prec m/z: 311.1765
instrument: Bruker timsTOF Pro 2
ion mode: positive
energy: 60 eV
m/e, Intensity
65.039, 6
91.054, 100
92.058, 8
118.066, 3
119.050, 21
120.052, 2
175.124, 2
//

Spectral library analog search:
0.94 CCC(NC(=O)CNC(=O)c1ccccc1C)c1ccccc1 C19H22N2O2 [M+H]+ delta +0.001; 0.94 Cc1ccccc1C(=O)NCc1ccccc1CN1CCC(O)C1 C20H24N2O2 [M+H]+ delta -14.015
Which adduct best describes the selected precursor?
[M+H]+
Which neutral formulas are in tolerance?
C19H22N2O2 (+3.5 ppm), C9H20F2N8O2 (+4.8 ppm), C14H28FO4P (-5.5 ppm), C11H26N4O4S (+5.6 ppm); 25 CHNOPSFCl formulas within 10 ppm
What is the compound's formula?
C19H22N2O2
Structural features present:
amide; benzene ring
Q: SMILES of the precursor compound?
Cc1cccc(C(=O)NCC(C)NC(=O)c2cccc(C)c2)c1
